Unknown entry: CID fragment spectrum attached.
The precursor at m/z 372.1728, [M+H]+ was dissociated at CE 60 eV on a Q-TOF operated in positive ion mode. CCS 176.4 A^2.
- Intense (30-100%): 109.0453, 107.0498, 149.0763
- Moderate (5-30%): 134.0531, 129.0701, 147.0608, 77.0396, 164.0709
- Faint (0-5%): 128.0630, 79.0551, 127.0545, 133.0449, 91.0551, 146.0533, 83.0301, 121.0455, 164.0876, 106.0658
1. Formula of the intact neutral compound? C20H22FN3O3
2. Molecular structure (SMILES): NC(=O)COc1cccc(CNC(=O)N2CCCC2c2cccc(F)c2)c1
